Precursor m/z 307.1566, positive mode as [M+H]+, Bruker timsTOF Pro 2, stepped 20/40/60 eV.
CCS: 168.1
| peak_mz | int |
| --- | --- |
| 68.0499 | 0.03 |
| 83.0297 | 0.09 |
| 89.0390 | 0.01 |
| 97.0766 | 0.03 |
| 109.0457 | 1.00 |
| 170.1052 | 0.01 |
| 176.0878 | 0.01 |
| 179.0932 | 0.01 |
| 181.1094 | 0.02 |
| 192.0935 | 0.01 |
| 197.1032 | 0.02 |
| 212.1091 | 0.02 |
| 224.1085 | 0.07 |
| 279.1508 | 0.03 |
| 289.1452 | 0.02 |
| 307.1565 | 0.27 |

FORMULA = C15H19FN4O2
SMILES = Cn1cc(CN(CCCC(=O)O)Cc2ccc(F)cc2)nn1
NAME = 4-{[(4-fluorophenyl)methyl][(1-methyl-1H-1,2,3-triazol-4-yl)methyl]amino}butanoic acid
